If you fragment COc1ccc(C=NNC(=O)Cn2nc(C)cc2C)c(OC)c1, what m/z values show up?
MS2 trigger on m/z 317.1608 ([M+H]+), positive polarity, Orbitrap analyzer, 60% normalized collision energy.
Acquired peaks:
data <- data.frame(mz = c(82.065, 97.076, 109.076, 120.057, 137.060, 147.068, 149.060, 151.063, 151.076, 164.071, 166.086, 193.097),
  RelativeIntensity = c(0.13, 0.68, 1.00, 0.12, 0.11, 0.09, 0.09, 0.08, 0.09, 0.11, 0.16, 0.14),
  ann = c(NA, "C5H9N2+", "C6H9N2+", "C8H8O+", "C8H9O2+", "C9H9NO+", "C9H9O2+", "C8H9NO2+", NA, "C9H10NO2+", "C9H12NO2+", "C10H13N2O2+"))
